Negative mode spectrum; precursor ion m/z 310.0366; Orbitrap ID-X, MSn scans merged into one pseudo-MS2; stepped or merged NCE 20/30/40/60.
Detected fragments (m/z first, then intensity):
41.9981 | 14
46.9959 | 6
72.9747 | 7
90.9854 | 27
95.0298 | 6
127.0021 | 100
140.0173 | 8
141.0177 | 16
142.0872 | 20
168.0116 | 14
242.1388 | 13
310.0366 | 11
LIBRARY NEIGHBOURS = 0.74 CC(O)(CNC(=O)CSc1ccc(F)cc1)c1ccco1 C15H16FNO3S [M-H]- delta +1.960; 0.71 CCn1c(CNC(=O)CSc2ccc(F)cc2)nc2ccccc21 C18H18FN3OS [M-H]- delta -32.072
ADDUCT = [M-H]-
FORMULA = C14H14FNO2S2
FRAGMENTS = 168.0116 C7H6NO2S-; 141.0177 C7H6FS-; 140.0173 C6H6NOS-; 127.0021 C6H4FS-; 41.9981 CNO-
DIAGNOSTIC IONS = 41.9981 = cyanate
SMILES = O=C(CSc1ccc(F)cc1)NCC(O)c1ccsc1
